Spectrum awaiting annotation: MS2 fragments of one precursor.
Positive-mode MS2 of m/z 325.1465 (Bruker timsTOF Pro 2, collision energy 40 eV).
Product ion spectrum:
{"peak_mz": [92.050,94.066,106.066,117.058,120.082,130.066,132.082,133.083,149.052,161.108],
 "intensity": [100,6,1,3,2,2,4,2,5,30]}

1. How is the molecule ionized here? [M+H]+
2. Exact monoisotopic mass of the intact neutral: 324.1386
3. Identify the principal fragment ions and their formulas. 149.052 C8H6FN2+; 92.050 C6H6N+
4. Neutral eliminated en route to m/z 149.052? C10H12N2O
5. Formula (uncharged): C18H17FN4O
6. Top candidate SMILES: c1(F)ccc(-c2noc(CN(Cc3cccnc3)C3CC3)n2)cc1
